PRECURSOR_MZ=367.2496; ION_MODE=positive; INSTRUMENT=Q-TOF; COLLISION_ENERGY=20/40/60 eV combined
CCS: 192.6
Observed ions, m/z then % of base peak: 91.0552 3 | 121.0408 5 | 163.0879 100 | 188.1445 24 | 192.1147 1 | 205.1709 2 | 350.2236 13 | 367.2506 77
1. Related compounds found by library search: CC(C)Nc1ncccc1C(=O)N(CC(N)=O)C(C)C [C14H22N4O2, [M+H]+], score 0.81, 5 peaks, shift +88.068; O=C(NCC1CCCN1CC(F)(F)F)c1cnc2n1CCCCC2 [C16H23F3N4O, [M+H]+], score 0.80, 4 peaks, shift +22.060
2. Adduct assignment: [M+H]+
3. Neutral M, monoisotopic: 366.2420
4. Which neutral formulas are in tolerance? C22H30N4O (+1.0 ppm), C19H31FN4O2 (-2.1 ppm), C21H34O5 (+4.6 ppm), C17H36FN2O3P (-6.6 ppm), C16H35ClN4O3 (+7.0 ppm); 27 CHNOPSFCl formulas within 10 ppm
5. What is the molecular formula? C22H30N4O
6. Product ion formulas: 350.2236 C22H28N3O+, 188.1445 C13H18N+, 163.0879 C9H11N2O+, 121.0408 C6H5N2O+
7. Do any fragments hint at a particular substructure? 91.0552 = benzyl/tropylium
8. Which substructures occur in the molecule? amide, primary amine, benzene ring, piperidine, pyrazole
9. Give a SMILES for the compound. CC1CCc2n[nH]c(C(=O)N3CCC(C(CN)c4ccccc4)CC3)c2C1
10. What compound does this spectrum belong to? 2-[1-(5-methyl-4,5,6,7-tetrahydro-2H-indazole-3-carbonyl)piperidin-4-yl]-2-phenylethan-1-amine
